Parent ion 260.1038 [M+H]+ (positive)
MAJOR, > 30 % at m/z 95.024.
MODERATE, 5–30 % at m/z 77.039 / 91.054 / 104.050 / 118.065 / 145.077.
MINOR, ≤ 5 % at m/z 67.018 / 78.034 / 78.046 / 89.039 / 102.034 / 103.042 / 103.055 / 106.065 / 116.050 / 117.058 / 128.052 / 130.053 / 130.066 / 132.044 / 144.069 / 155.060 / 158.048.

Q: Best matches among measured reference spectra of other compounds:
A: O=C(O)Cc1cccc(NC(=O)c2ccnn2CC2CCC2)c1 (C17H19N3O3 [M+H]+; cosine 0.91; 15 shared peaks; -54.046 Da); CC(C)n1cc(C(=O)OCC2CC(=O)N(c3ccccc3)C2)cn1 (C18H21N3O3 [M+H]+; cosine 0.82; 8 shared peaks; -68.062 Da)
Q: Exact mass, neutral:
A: 259.0957
Q: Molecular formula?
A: C13H13N3O3
Q: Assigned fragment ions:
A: 118.065 C8H8N+, 104.050 C7H6N+, 95.024 C4H3N2O+, 91.054 C7H7+, 77.039 C6H5+
Q: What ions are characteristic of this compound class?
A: 91.054 = benzyl/tropylium; 77.039 = phenyl
Q: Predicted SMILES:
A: COC(=O)Cc1cccc(NC(=O)c2cc[nH]n2)c1
Q: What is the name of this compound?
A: methyl 2-[3-(1H-pyrazole-3-amido)phenyl]acetate
Q: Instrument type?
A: Bruker timsTOF Pro 2
Q: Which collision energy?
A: 60 eV
Q: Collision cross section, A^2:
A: 155.4
